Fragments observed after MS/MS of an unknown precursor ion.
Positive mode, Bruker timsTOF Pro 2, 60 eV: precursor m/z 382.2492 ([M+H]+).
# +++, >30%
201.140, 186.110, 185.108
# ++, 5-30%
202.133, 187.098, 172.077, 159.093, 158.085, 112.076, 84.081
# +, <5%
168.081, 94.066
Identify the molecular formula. C23H31N3O2
Resolved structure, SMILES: Cc1nc2ccccc2c(NC(=O)C2CCN(C(=O)C(C)C)CC2)c1C(C)C
